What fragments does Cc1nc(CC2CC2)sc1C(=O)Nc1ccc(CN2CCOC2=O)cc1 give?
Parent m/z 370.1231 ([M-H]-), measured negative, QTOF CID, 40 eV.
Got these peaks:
strong (>30%): 86.024 [C3H4NO2-] 70.995
medium (5-30%): 152.054 [C8H10NS-]
weak (<5%): 118.029 [C7H4NO-]
Ion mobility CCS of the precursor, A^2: 215.4
